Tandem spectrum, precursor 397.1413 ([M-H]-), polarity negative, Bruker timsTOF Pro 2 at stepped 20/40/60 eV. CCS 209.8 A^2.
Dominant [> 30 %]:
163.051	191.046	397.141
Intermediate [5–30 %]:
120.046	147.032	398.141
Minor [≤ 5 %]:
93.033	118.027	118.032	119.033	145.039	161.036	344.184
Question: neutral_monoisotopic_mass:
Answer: 398.1478
Question: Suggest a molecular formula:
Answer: C21H22N2O6
Question: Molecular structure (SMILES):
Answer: CCOC(=O)CC(NC(=O)c1ccc2c(c1)OCC(=O)N2)c1cccc(OC)c1
Question: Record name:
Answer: ethyl 3-(3-methoxyphenyl)-3-[(3-oxo-3,4-dihydro-2H-1,4-benzoxazin-7-yl)formamido]propanoate
